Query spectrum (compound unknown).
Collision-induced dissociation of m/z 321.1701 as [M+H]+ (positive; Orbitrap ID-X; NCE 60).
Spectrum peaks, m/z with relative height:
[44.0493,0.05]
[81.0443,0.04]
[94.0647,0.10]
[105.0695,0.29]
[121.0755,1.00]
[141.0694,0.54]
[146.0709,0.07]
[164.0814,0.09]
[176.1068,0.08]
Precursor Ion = C19H21N4O+
Formula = C19H20N4O
Rdbe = 12
Smiles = O=C(NCc1cccc2ccccc12)NC1CCn2nccc2C1
